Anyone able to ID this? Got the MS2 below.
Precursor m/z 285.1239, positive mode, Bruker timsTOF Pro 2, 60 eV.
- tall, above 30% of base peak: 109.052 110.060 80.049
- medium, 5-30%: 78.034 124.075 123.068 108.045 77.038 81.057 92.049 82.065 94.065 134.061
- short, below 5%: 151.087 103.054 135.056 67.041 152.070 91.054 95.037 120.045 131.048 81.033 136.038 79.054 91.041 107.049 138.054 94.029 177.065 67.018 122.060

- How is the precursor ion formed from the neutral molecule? [M+H]+
- Anyone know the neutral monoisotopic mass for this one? 284.1161
- Which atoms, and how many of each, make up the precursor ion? C16H17N2O3+
- Annotated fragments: 123.068 C7H9NO+, 110.060 C6H8NO+, 109.052 C6H7NO+, 108.045 C6H6NO+, 81.057 C5H7N+, 80.049 C5H6N+, 78.034 C5H4N+, 77.038 C6H5+
- m/z 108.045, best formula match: C6H6NO+
- Loss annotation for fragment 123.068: C9H8NO2
- Any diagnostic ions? 77.038 = phenyl
- Molecular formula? C16H16N2O3
- Unsaturation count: 10
- Groups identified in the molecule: amide; benzene ring; pyridine
- Tentative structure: Cn1ccc(C(=O)N2CCOc3ccccc3C2)cc1=O
- Which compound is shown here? 1-methyl-4-(2,3,4,5-tetrahydro-1,4-benzoxazepine-4-carbonyl)-1,2-dihydropyridin-2-one
